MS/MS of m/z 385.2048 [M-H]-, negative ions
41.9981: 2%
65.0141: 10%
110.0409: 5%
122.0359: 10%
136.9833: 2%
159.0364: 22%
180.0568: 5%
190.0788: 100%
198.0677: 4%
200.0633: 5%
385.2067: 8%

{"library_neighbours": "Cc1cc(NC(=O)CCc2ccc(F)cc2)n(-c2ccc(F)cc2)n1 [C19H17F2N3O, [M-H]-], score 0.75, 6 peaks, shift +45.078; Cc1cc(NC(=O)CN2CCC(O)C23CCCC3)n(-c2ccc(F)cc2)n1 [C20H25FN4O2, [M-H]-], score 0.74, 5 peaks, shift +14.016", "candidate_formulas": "C21H27FN4O2 (+0.7 ppm), C16H30F4N4S (-1.7 ppm), C17H36Cl2N2O3 (+4.6 ppm); 33 CHNOPSFCl formulas within 5 ppm", "formula": "C21H27FN4O2", "fragments": "200.0633 C11H7FN3-; 198.0677 C11H8N3O-; 190.0788 C10H9FN3-; 180.0568 C11H6N3-; 159.0364 C9H4FN2-; 122.0359 C5H4N3O-; 65.0141 C3HN2-", "smiles": "Cc1cc(NC(=O)CNC2CCCC23CCOCC3)n(-c2ccc(F)cc2)n1", "instrument": "Orbitrap ID-X", "collision_energy": "60% (normalized)"}
